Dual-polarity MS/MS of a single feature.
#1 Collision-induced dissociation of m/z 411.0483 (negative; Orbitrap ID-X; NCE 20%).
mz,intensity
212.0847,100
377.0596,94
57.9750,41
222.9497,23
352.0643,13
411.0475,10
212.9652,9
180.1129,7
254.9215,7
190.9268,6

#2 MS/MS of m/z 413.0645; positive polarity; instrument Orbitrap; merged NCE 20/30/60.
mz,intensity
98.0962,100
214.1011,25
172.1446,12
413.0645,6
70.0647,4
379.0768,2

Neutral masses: 412.0556 from 411.0483 as [M-H]-; 412.0572 from 413.0645 as [M+H]+.
Molecular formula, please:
C16H21BrN4O2S
Which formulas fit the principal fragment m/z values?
from the [M+H]+ precursor, 214.1011 C9H16N3OS+, 172.1446 C8H18N3O+, 98.0962 C6H12N+, 70.0647 C4H8N+
Write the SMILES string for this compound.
O=C(CCN1CCCCC1)NNC(=S)NC(=O)c1ccc(Br)cc1
